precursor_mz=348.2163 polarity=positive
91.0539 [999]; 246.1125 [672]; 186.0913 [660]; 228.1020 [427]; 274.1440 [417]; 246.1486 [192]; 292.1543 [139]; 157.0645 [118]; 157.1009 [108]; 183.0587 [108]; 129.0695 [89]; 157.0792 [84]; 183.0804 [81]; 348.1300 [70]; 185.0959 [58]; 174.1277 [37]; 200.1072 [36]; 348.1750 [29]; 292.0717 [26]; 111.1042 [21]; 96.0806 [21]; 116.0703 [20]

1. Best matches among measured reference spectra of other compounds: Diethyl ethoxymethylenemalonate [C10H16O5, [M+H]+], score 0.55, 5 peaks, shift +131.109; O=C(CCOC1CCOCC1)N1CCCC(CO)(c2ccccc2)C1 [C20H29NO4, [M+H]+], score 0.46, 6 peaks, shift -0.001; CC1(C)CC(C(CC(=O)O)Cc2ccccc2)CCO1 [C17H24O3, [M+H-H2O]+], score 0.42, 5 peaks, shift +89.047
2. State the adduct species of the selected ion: [M+H]+
3. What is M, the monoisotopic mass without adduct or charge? 347.2097
4. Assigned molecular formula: C20H29NO4
5. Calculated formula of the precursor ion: C20H30NO4+
6. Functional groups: ester; carbamate; benzene ring; piperidine
7. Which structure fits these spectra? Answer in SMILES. CCOC(=O)C1(Cc2ccccc2)CCCN(C(=O)OC(C)(C)C)C1
8. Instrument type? Orbitrap ID-X
9. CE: NCE 20/45/60 merged
